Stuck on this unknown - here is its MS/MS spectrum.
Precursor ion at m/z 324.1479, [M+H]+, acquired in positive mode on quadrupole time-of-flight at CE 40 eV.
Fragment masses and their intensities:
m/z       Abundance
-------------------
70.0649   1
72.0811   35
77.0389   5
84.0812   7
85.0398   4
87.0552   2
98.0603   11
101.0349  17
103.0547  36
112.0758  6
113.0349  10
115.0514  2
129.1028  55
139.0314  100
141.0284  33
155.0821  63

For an [M+H]+ ion, the uncharged species has mass 324.1479 - 1.0073 = 323.1406 Da.
Mass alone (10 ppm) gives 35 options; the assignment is C16H22ClN3O2, error +1.8 ppm, RDBE 7.
What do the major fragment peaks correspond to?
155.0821 C7H11N2O2+, loss of C9H12ClN
139.0314 C8H8Cl+, loss of C8H15N3O2
129.1028 C6H13N2O+, loss of C10H10ClNO
103.0547 C8H7+, loss of C8H16ClN3O2
101.0349 C3H5N2O2+, loss of C13H18ClN
98.0603 C5H8NO+, loss of C11H15ClN2O
72.0811 C4H10N+, loss of C12H13ClN2O2
Assign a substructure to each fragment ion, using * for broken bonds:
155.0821 *C(=O)NCC(=O)N1CCCC1
139.0314 *C(C)c1cccc(Cl)c1
129.1028 *NCC(=O)N1CCCC1
103.0547 *c1cccc(C(*)C)c1
These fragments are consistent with 1-[1-(3-chlorophenyl)ethyl]-1-methyl-3-[2-oxo-2-(pyrrolidin-1-yl)ethyl]urea, C16H22ClN3O2 (CC(c1cccc(Cl)c1)N(C)C(=O)NCC(=O)N1CCCC1).
